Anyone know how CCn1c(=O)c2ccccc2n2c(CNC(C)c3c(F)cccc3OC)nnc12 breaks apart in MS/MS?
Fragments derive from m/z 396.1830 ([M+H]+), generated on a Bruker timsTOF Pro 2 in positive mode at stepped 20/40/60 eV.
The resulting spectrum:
153.0721 <1000>,
244.1204 <479>,
227.0938 <327>,
103.0554 <173>,
187.0623 <162>,
215.0939 <149>,
199.0633 <83>,
138.0484 <82>,
144.0456 <48>,
77.0399 <36>
